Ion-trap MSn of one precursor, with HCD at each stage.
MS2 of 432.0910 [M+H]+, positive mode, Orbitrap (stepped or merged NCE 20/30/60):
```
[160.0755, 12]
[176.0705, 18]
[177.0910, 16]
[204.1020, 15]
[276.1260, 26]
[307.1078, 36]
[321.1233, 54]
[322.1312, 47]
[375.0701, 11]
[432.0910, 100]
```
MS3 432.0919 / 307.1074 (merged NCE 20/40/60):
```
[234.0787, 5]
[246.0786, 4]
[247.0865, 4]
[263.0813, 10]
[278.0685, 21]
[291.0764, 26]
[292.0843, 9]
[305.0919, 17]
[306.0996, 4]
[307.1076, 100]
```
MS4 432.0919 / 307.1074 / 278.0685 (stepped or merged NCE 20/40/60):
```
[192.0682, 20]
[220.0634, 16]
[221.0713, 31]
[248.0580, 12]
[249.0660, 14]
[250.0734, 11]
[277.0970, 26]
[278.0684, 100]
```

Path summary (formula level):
C20H23BrN3O3+, minus C2H8BrN gives C18H15N2O3+, minus C2H5 gives C16H10N2O3+
{"formula": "C20H22BrN3O3", "smiles": "CNC(=O)N1N=C(c2ccc(Br)cc2)c2cc(OC)c(OC)cc2CC1C", "name": "(R)-1-(4-Bromophenyl)-7,8-dimethoxy-N,4-dimethyl-4,5-dihydro-3H-benzo[d][1,2]diazepine-3-carboxamide"}
